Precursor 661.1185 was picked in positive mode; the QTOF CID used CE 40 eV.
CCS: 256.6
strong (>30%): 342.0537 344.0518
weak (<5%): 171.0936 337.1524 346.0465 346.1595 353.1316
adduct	[2M+Na]+
neutral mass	319.0645
formula	C13H18ClNO4S
groups	alcohol; methoxy; sulfonamide; benzene ring; aryl chloride
smiles	COc1ccc(S(=O)(=O)N(C)CC2(O)CCC2)cc1Cl
name	3-chloro-N-[(1-hydroxycyclobutyl)methyl]-4-methoxy-N-methylbenzene-1-sulfonamide
